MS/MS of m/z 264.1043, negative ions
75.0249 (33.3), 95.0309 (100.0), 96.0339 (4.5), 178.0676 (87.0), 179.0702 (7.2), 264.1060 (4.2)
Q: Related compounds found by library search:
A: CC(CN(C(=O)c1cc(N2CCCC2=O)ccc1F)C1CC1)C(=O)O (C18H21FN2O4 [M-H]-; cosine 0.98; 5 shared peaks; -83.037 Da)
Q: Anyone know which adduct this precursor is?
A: [M-H]-
Q: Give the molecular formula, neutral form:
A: C14H16FNO3
Q: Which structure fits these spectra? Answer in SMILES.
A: C(=O)(O)C(C)CN(C(=O)c1ccccc1F)C1CC1
Q: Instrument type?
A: Bruker timsTOF Pro 2
Q: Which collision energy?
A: 20/40/60 eV combined
Q: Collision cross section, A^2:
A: 160.4
